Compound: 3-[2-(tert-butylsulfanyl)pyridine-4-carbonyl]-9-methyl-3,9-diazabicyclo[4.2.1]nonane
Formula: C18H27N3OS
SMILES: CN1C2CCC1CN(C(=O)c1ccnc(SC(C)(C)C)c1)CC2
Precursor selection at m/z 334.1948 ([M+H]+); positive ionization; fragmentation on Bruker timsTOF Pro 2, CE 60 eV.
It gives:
80.0501 26
82.0661 63
82.9958 218
84.0814 34
94.0659 34
96.0814 85
98.0971 55
110.0065 999
110.0970 47
112.0220 31
124.0225 34
124.1129 84
138.0015 644
155.0281 37
CCS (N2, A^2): 188.6
